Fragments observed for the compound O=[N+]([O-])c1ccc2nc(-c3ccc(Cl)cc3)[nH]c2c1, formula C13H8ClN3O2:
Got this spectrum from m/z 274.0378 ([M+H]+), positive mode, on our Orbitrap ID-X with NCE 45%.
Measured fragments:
216.0451 47
228.0450 999 = C13H9ClN2+
244.0401 27
260.0348 164
274.0383 33 = C13H9ClN3O2+
